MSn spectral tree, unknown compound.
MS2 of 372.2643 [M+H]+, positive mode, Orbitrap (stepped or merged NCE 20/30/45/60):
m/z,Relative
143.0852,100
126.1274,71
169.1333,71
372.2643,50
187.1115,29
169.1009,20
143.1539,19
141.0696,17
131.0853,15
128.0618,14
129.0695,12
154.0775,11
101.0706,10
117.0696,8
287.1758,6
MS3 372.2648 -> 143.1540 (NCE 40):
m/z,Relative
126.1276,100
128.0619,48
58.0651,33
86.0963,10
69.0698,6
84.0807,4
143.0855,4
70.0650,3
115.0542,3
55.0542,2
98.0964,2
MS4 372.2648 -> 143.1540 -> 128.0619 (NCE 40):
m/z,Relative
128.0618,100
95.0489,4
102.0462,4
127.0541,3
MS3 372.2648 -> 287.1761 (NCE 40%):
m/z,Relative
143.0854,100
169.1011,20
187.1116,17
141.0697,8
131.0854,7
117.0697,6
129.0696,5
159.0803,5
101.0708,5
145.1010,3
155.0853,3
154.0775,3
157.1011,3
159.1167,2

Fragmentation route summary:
C22H34N3O2+ -(C14H15NO2)-> C8H19N2+
C22H34N3O2+ -(C5H11N)-> C17H23N2O2+
formula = C22H33N3O2
smiles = CC(CN1CCCCC1)NC(=O)NC1c2ccccc2CC12CCOCC2
name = 3-{1,3-dihydrospiro[indene-2,4'-oxan]-3-yl}-1-[1-(piperidin-1-yl)propan-2-yl]urea
